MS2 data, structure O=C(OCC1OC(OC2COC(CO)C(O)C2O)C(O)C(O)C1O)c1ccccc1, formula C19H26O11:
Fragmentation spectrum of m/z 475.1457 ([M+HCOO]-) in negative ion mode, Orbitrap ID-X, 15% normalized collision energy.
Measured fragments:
major, over 30%:
121.0293 [C7H5O2-]; 307.1013 [C12H19O9-]
moderate, 5 to 30%:
429.1373 [C19H25O11-]
